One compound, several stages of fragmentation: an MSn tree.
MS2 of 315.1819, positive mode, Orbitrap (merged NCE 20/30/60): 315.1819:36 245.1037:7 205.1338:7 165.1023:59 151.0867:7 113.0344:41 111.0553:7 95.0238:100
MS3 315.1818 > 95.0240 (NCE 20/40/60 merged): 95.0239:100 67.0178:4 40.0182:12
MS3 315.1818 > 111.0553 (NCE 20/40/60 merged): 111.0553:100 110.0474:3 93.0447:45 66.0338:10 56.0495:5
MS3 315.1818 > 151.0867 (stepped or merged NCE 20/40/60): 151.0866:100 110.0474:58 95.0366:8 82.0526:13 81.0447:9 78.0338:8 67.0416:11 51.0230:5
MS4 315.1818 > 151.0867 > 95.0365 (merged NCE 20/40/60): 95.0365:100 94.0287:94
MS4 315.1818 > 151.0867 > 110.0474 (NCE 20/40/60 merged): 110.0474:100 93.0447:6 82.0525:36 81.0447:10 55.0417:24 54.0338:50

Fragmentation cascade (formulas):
C17H23N4O2+ -(C13H20N2O)-> C4H3N2O+
C17H23N4O2+ -(C9H12N2O)-> C8H11N2O+ -(C3H6N)-> C5H5NO+
C17H23N4O2+ -(C9H12N2O)-> C8H11N2O+ -(C3H5)-> C5H6N2O+
Precursor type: [M+H]+. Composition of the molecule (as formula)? C17H22N4O2. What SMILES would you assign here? c1ccc2c(n1)OC(C)CN2C(=O)c1ccnn1C(CC)CC.
